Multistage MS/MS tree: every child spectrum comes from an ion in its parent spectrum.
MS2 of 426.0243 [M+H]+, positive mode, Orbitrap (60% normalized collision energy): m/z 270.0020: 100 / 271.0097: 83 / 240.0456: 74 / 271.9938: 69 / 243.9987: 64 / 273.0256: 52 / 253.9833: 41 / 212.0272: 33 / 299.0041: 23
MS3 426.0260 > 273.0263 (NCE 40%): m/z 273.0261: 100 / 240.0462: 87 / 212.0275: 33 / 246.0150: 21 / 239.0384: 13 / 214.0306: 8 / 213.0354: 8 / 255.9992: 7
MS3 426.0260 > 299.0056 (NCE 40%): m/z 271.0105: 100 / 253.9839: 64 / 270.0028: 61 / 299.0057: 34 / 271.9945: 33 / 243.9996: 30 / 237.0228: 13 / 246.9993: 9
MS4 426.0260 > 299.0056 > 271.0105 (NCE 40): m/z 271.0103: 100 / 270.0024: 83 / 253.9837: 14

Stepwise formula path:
C19H13ClN5OS2+ -(C7H4ClNO)-> C12H9N4S2+
C19H13ClN5OS2+ -(C6H6ClN)-> C13H7N4OS2+ -(CO)-> C12H7N4S2+
formula: C19H12ClN5OS2
smiles: O=C(Nc1ccc(Cl)cc1)c1sc2nc(N)c(C#N)c(-c3cccs3)c2c1N
